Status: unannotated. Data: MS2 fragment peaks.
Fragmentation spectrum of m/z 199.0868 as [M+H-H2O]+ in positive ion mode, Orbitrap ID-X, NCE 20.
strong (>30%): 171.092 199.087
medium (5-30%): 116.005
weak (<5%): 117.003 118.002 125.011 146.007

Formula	C12H12N2O2
Rdbe	8
Smiles	CC(Cc1cnc2ccccc2n1)C(=O)O
